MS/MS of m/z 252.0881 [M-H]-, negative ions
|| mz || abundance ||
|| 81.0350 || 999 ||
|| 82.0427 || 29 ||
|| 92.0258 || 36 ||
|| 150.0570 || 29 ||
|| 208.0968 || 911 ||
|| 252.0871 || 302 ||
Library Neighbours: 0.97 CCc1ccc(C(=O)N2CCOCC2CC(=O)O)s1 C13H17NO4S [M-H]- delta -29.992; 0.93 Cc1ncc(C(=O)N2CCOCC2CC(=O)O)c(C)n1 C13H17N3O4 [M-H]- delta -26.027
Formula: C12H15NO5
Fragments: 208.0968 C11H14NO3-; 92.0258 C6H4O-; 81.0350 C5H5O-
Smiles: Cc1ccoc1C(=O)N1CCOCC1CC(=O)O
Name: 2-[4-(3-methylfuran-2-carbonyl)morpholin-3-yl]acetic acid
Instrument: Bruker timsTOF Pro 2
Collision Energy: stepped 20/40/60 eV
Ccs: 160.2
